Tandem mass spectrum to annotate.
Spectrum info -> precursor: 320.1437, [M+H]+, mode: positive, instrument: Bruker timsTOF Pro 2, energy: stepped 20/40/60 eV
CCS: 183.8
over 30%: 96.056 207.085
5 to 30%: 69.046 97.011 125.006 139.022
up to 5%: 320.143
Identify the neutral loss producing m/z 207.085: C4H7N3O
What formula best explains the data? C16H21N3O2S
Identify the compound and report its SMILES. Cn1ncc(CS(=O)(=O)c2ccc(C3CCCCC3)cc2)n1
